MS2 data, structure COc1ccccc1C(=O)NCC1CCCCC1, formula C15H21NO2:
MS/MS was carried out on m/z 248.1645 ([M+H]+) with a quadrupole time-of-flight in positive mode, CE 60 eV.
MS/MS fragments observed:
- Dominant, >30%: 77.0389 [C6H5+] 92.0262 [C6H4O+]
- Intermediate, 5-30%: 79.0544 [C6H7+] 105.0339 [C7H5O+] 120.0214 [C7H4O2+] 135.0449 [C8H7O2+]
CCS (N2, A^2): 160.8
